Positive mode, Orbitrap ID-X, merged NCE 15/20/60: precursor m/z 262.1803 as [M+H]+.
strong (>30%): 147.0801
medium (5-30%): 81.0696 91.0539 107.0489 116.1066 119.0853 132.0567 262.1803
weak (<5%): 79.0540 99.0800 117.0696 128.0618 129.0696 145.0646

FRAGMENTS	147.0801 C10H11O+, 116.1066 C6H14NO+, 107.0489 C7H7O+
FORMULA	C16H23NO2
GROUPS	phenol; alcohol; secondary amine; benzene ring
SMILES	Oc1ccc2c(c1)C(NC1CCC(O)CC1)CCC2
